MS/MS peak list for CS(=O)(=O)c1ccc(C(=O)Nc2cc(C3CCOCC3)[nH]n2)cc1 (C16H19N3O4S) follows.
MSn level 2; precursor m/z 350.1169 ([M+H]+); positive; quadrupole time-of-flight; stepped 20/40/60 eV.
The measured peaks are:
**big peaks, over 30%** 332.107; 350.117
**mid-size peaks, 5 to 30%** 93.034; 121.029; 183.012; 223.111; 235.111; 253.122; 274.065; 302.096; 314.096
**small peaks, up to 5%** 320.107
